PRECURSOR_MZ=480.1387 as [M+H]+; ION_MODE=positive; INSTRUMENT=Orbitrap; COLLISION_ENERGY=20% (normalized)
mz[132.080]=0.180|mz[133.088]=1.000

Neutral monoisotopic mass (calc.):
479.1315
Molecular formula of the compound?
C25H22FN3O4S
Any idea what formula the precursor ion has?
C25H23FN3O4S+
Peak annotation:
133.088 C9H11N+, 132.080 C9H10N+
functional_groups:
amide, lactam, aniline nitrogen, sulfonamide, benzene ring, aryl fluoride
Annotated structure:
CC1Cc2ccccc2N1S(=O)(=O)c1ccc(F)c(C(=O)Nc2ccc3c(c2)CCC(=O)N3)c1
